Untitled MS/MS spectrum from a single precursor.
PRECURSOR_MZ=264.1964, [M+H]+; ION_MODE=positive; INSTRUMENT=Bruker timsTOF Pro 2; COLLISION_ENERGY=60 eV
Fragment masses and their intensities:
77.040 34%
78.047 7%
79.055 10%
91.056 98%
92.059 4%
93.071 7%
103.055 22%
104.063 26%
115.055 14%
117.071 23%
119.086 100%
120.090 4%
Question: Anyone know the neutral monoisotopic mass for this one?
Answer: 263.1885
Question: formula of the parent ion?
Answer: C16H26NO2+
Question: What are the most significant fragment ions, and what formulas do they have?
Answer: 119.086 C9H11+, 117.071 C9H9+, 115.055 C9H7+, 104.063 C8H8+, 103.055 C8H7+, 91.056 C7H7+, 79.055 C6H7+, 77.040 C6H5+
Question: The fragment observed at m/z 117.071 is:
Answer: C9H9+
Question: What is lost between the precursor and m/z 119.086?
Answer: C7H15NO2
Question: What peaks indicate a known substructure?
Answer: 91.056 = benzyl/tropylium; 77.040 = phenyl
Question: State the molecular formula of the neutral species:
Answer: C16H25NO2
Question: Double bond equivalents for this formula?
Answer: 5
Question: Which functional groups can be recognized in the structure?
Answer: alcohol; secondary amine; benzene ring
Question: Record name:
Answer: 2-(4-{[(2,6-dimethylphenyl)methyl]amino}oxan-4-yl)ethan-1-ol
Question: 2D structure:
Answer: c1(CNC2(CCO)CCOCC2)c(C)cccc1C
